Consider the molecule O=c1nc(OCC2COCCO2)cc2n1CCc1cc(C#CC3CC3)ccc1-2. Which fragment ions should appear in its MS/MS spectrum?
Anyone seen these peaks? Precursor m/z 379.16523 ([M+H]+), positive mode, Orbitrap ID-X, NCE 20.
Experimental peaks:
> 45.03347; 0.04 <C2H5O+>
> 57.03341; 0.10 <C3H5O+>
> 101.05951; 0.33 <C5H9O2+>
> 279.11291; 1.00 <C17H15N2O2+>
> 379.16504; 0.43 <C22H23N2O4+>
